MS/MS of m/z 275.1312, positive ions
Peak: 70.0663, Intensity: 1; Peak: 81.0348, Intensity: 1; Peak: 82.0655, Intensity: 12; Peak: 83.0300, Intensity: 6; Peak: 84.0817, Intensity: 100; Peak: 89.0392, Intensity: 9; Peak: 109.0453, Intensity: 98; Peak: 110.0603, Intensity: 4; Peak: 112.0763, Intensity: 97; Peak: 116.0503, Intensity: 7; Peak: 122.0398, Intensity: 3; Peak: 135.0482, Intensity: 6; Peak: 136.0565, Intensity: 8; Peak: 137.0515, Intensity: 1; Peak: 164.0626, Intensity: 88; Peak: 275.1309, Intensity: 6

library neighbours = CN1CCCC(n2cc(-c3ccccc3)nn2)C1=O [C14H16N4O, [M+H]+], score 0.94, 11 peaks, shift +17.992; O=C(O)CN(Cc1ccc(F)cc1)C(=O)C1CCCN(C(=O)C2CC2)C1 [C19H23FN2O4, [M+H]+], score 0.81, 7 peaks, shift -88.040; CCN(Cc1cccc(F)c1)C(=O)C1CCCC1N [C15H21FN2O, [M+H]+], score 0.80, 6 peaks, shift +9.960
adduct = [M+H]+
neutral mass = 274.1230
formula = C14H15FN4O
smiles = CN1CCCC(n2cc(-c3ccccc3F)nn2)C1=O
instrument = Bruker timsTOF Pro 2
collision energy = 40 eV
